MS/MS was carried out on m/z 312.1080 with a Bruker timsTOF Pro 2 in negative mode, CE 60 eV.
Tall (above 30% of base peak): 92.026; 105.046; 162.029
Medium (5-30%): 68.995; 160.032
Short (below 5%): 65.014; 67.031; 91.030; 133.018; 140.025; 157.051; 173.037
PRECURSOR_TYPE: [M-H]-. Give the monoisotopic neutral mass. 313.1150. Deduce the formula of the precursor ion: C13H13F3N5O-. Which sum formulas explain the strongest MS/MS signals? 162.029 C5H3F3N3-, 105.046 C6H5N2-, 92.026 C4H2N3-. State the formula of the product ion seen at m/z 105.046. C6H5N2-. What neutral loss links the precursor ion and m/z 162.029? C8H10N2O. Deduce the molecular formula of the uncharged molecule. C13H14F3N5O. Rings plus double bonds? 8. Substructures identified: methoxy, aniline nitrogen, pyrrolidine, imidazole, pyrimidine, trifluoromethyl. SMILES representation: COC1CC(c2ncc[nH]2)N(c2nccc(C(F)(F)F)n2)C1.
